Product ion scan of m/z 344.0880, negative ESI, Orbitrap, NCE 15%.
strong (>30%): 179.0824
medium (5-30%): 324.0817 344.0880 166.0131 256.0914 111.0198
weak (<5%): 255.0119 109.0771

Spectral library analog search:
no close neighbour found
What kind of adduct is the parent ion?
[M-H]-
Candidate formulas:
C12H19F3NO5P (-0.1 ppm), C11H24ClN3O3S2 (+1.5 ppm), C17H16FN3O2S (+1.6 ppm), C10H20ClN3O8 (+4.0 ppm), C20H15N3OS (+4.9 ppm); 37 CHNOPSFCl formulas within 5 ppm
Write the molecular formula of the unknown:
C17H16FN3O2S
Neutral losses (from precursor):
FH (hydrogen fluoride) to 324.0817
What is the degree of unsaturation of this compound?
11
Functional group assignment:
nitrile, thioether, benzene ring, pyrimidine, aryl fluoride
Canonical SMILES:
N#Cc1ccc(F)c(CSc2nc(O)cc(=O)n2C2CCCC2)c1
